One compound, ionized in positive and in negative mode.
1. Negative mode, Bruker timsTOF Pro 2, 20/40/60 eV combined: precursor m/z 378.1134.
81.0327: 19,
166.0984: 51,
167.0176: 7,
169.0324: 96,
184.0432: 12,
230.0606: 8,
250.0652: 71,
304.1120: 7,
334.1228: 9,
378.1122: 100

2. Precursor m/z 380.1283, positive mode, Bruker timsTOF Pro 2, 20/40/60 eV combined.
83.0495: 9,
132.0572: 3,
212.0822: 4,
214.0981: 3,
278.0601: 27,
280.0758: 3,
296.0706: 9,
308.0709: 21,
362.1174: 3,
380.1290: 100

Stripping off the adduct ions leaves 379.1207 from 378.1134 as [M-H]-, 379.1210 from 380.1283 as [M+H]+.
Q: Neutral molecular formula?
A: C17H21N3O5S
Q: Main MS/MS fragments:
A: from the [M+H]+ precursor, 308.0709 C13H14N3O4S+, 296.0706 C12H14N3O4S+, 280.0758 C12H14N3O3S+, 278.0601 C12H12N3O3S+, 83.0495 C5H7O+
Q: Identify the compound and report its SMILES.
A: CCc1ccc(S(=O)(=O)Nc2ccn(C3CCOCC3)n2)cc1C(=O)O
